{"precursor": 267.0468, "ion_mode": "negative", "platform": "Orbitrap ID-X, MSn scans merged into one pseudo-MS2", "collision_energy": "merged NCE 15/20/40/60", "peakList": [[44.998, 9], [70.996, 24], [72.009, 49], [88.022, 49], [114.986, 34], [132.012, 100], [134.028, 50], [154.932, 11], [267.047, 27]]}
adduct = [M-H]-
formula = C8H16N2O4S2
class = Organic acids and derivatives > Carboxylic acids and derivatives > Amino acids, peptides, and analogues
np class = Amino acids and Peptides / Small peptides
smiles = NC(CCSSCCC(N)C(=O)O)C(=O)O
main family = Hominidae
